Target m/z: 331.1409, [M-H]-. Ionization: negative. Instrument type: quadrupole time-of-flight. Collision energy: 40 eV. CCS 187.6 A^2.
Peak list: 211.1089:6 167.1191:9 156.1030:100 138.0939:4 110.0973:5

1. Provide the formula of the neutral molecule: C16H20N4O4
2. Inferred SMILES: O=C(O)CCC1CCCCN1C(=O)Cn1nc2ccccn2c1=O
